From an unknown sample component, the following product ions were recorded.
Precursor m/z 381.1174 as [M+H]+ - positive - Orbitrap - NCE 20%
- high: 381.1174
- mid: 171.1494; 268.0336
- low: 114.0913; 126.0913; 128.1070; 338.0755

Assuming [M+H]+, what neutral mass results? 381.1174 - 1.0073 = 380.1101 Da.
The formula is C18H25BrN2O2 (+0.5 ppm, RDBE 7).
Peak-by-peak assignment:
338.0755 C16H21BrNO2+, loss of C2H5N
268.0336 C12H15BrNO+, loss of C6H11NO
171.1494 C9H19N2O+, loss of C9H7BrO
Cleaved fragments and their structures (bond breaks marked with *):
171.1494 *N1CCCN(C2CCOC2)CC1
Note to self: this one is O=C(CCc1ccccc1Br)N1CCCN(C2CCOC2)CC1, C18H25BrN2O2.
